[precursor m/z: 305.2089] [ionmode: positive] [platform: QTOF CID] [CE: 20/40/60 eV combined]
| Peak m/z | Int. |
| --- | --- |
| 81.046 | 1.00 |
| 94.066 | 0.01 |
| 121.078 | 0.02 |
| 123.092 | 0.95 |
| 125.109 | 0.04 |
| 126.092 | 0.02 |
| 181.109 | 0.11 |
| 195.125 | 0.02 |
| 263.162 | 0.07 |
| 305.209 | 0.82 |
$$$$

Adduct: [M+H]+
Neutral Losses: C3H6 (propene) to 263.162
Formula: C15H24N6O
Smiles: COC1CN(Cc2ccnn2C(C)C)CC1c1cn(C)nn1
